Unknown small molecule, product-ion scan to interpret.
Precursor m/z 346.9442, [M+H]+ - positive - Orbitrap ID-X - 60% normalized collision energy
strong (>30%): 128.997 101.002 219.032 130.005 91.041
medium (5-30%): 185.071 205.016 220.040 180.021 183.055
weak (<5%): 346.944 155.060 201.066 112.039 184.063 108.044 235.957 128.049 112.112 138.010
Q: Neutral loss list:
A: HI (hydrogen iodide) to 219.032
Q: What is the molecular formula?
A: C11H8ClIN2O
Q: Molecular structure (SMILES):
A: Cc1nc(I)ccc1Oc1ccnc(Cl)c1
